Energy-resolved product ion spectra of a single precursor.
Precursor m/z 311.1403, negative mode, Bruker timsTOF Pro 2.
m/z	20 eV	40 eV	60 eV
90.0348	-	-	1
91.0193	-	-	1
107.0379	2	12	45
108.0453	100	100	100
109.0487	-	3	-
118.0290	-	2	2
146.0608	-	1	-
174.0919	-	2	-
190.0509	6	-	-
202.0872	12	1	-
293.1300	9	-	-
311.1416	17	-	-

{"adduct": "[M-H]-", "fragments": "202.0872 C12H12NO2-; 108.0453 C6H6NO-; 107.0379 C6H5NO-", "formula": "C18H20N2O3", "smiles": "c1ccccc1C(C)NC(=O)CCC(=O)Nc1ccccc1O"}
